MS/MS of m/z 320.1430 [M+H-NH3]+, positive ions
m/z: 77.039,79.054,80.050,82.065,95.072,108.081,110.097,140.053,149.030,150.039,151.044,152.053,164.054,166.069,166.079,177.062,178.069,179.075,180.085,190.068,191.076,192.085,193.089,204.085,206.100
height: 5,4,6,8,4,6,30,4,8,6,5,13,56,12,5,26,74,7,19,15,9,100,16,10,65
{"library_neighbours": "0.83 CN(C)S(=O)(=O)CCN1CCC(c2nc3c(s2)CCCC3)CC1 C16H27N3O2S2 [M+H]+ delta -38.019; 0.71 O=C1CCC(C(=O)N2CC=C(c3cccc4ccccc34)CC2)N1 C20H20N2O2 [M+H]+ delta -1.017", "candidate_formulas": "C16H24N4O2S (+0.8 ppm), C9H24N10S2 (-1.2 ppm), C13H23ClF2N6 (-5.4 ppm); 44 CHNOPSFCl formulas within 10 ppm", "formula": "C16H24N4O2S", "smiles": "CC(C(=O)NC(N)=O)N1CCC(c2nc3c(s2)CCCC3)CC1", "name": "{2-[4-(4,5,6,7-tetrahydro-1,3-benzothiazol-2-yl)piperidin-1-yl]propanoyl}urea", "instrument": "Bruker timsTOF Pro 2", "collision_energy": "60 eV", "ccs": "172.1"}
